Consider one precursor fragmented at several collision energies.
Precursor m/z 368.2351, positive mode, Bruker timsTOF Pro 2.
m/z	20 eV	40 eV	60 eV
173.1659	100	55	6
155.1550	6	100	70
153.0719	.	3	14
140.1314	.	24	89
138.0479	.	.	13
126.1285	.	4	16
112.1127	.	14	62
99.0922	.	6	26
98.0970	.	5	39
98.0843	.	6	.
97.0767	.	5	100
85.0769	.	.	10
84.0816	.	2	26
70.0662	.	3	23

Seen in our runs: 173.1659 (C9H21N2O+) tops the low-energy scan, 97.0767 (C5H9N2+) tops the high-energy scan.
- Adduct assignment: [M+H]+
- Annotate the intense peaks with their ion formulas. 173.1659 C9H21N2O+; 155.1550 C9H19N2+; 153.0719 C9H10FO+; 140.1314 C8H16N2+; 126.1285 C8H16N+; 112.1127 C7H14N+; 99.0922 C5H11N2+; 98.0970 C6H12N+
- Empirical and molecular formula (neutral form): C19H30FN3O3
- Proposed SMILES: COc1ccc(CCNC(=O)N2CCN(CC(C)(C)O)CC2C)cc1F
- Library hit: N-[2-(3-fluoro-4-methoxyphenyl)ethyl]-4-(2-hydroxy-2-methylpropyl)-2-methylpiperazine-1-carboxamide
